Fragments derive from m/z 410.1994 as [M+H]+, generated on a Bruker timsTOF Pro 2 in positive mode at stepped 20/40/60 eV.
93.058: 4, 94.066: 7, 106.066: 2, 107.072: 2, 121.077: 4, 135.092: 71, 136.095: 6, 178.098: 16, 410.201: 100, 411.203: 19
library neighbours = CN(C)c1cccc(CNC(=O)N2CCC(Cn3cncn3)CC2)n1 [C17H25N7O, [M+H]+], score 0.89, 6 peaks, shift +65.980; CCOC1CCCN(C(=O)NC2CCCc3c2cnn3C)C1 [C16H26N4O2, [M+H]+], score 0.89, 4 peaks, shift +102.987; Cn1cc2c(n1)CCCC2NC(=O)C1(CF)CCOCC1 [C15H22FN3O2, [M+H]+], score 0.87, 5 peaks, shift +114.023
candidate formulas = C17H27F4N5S (-0.5 ppm), C22H24FN5O2 (+1.8 ppm), C18H33Cl2N3O3 (+5.4 ppm); 91 CHNOPSFCl formulas within 10 ppm
formula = C22H24FN5O2
fragments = 121.077 C7H9N2+, 94.066 C6H8N+
rdbe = 13
smiles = CN(C)c1ccc(CNC(=O)C2CCOC2c2cnn(-c3ccccc3F)c2)cn1
name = (2S,3S)-N-{[6-(dimethylamino)pyridin-3-yl]methyl}-2-[1-(2-fluorophenyl)-1H-pyrazol-4-yl]oxolane-3-carboxamide
